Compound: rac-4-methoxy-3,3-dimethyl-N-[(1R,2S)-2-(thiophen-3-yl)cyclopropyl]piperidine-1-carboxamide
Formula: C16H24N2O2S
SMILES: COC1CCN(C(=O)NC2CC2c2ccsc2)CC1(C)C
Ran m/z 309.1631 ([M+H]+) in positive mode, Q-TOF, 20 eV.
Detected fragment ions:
112.1130 (rel. 0.03) 123.0272 (rel. 0.12) 128.0714 (rel. 0.03) 138.0922 (rel. 0.08) 144.1390 (rel. 0.03) 155.1186 (rel. 0.02) 170.1183 (rel. 1.00) 187.1447 (rel. 0.06) 309.1637 (rel. 0.04)
Collision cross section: 169.9
